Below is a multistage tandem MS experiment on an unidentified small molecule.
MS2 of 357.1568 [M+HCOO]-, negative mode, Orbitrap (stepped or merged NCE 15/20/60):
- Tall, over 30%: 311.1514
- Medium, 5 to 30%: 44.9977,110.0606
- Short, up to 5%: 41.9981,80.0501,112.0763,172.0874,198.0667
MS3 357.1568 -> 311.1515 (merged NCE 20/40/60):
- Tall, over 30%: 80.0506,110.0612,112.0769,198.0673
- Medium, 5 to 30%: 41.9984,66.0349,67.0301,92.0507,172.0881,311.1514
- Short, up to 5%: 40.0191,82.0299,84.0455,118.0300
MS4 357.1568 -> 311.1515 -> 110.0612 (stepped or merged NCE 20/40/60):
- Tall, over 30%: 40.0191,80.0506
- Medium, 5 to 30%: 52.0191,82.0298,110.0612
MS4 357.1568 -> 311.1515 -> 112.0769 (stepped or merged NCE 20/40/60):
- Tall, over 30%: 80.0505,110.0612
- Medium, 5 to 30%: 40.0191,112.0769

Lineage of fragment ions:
C18H21N4O4- -(CH2O2)-> C17H19N4O2- -(C11H11N3O)-> C6H8NO-
C18H21N4O4- -(CH2O2)-> C17H19N4O2- -(C11H9N3O)-> C6H10NO-
Determine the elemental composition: C17H20N4O2
Report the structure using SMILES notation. O=C(Nc1cccc(Cn2cccn2)c1)N1C2CCC1COC2
